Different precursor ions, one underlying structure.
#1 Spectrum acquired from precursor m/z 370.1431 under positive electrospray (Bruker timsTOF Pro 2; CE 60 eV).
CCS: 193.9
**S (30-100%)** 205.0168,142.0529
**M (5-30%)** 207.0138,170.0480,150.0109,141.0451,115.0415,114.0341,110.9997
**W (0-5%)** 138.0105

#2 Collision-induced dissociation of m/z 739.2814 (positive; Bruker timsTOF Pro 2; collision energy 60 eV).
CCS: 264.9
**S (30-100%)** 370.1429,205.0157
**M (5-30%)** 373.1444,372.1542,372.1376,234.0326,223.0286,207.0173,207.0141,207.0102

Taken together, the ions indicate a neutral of 369.1358 from 370.1431 as [M+H]+, 369.1371 from 739.2814 as [2M+H]+.
- Neutral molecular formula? C19H20ClN5O
- Assign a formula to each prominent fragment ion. from the [M+H]+ precursor, 205.0168 C10H6ClN2O+; 142.0529 C9H6N2+; 141.0451 C9H5N2+; 115.0415 C8H5N+; 110.9997 C6H4Cl+
- Compound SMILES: n1(-c2ccccc2Cl)ccc(C(=O)N2CCC(c3c[nH]nc3C)CC2)n1
- What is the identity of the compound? 1-[1-(2-chlorophenyl)-1H-pyrazole-3-carbonyl]-4-(3-methyl-1H-pyrazol-4-yl)piperidine
